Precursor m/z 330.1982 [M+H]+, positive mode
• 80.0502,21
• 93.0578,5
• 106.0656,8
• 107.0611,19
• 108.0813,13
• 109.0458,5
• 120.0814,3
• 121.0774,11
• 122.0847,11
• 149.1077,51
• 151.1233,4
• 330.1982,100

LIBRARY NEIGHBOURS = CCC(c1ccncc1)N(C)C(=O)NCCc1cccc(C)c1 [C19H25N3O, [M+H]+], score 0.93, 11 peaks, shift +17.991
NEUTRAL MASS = 329.1903
CANDIDATE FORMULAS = C19H24FN3O (+1.8 ppm), C19H27N3S (-5.0 ppm), C13H29ClFN3O3 (+8.4 ppm); 24 CHNOPSFCl formulas within 10 ppm
FORMULA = C19H24FN3O
RDBE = 9
GROUPS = urea; benzene ring; pyridine; aryl fluoride
SMILES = CCC(c1ccncc1)N(C)C(=O)NC(C)Cc1ccc(F)cc1
INSTRUMENT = Bruker timsTOF Pro 2
COLLISION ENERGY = stepped 20/40/60 eV
CCS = 174.3
